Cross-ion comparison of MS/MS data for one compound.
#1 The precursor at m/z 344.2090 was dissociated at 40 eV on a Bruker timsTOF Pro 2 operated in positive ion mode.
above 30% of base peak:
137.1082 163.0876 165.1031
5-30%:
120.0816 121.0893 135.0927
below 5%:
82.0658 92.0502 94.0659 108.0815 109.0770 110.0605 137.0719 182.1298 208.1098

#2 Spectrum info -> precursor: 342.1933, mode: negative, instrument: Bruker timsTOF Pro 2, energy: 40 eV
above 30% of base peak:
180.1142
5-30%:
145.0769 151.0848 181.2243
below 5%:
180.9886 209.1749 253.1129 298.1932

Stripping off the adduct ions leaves 343.2017 from 344.2090 as [M+H]+; 343.2006 from 342.1933 as [M-H]-.
Formula: C18H25N5O2
Fragments: from the [M+H]+ precursor, 165.1031 C9H13N2O+; 163.0876 C9H11N2O+; 137.1082 C8H13N2+; 121.0893 C8H11N+; 120.0816 C8H10N+
Smiles: CCc1n[nH]c(=O)c(CNC(=O)NCc2cc(C)nc(C)c2)c1CC
